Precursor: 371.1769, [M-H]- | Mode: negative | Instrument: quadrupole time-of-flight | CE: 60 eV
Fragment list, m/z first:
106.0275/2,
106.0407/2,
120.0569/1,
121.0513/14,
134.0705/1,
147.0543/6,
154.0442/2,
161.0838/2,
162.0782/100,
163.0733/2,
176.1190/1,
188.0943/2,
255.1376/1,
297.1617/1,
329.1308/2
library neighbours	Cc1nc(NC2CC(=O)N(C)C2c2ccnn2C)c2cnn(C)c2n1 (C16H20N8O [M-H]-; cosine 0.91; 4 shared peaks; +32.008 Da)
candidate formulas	C17H24N8S (-0.8 ppm), C15H33ClN2O4S (-2.1 ppm), C14H22F2N8O2 (+2.1 ppm), C16H28F4N2OS (-4.5 ppm), C13H24N8O5 (-7.5 ppm); 71 CHNOPSFCl formulas within 10 ppm
formula	C17H24N8S
precursor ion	C17H23N8S-
groups	secondary amine; piperidine; pyrazole; pyrimidine
smiles	Cc1nc(Sc2nnc(C3CCNCC3)n2C(C)C)c2cnn(C)c2n1
